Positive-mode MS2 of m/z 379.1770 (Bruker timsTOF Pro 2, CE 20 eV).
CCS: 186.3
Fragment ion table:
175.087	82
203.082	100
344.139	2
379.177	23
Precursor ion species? [M+H]+. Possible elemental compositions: C21H22N4O3 (+1.4 ppm), C19H27N2O4P (-3.0 ppm), C11H23FN10O2S (-3.4 ppm), C17H30O7S (-4.0 ppm); 89 CHNOPSFCl formulas within 10 ppm. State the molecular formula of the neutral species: C21H22N4O3. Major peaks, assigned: 203.082 C11H11N2O2+, 175.087 C10H11N2O+. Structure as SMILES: CCn1c(=O)n(CC(=O)Nc2cccc(C3CCC(=O)N3)c2)c2ccccc21.
